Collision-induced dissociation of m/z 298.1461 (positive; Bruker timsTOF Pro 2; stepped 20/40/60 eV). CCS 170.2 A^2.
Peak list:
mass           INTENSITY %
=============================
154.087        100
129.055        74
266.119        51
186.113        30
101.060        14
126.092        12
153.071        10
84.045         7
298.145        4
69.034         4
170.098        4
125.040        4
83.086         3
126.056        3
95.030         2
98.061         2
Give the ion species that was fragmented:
[M+H]+
Which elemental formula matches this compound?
C15H20FNO4
Give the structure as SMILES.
COC(=O)C(C)CC(=O)NCC(C)Oc1ccc(F)cc1
Name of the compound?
methyl 3-{[2-(4-fluorophenoxy)propyl]carbamoyl}-2-methylpropanoate
